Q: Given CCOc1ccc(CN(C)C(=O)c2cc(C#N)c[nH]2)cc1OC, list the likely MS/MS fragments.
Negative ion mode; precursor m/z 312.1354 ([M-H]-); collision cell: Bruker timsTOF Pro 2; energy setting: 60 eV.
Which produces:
+++ (>30%): 90.0231, 134.0252, 135.0329, 149.0489, 150.0567. ++ (5-30%): 107.0376, 137.0247, 148.0405. + (<5%): 89.0154, 93.0351, 118.0301, 208.0531.
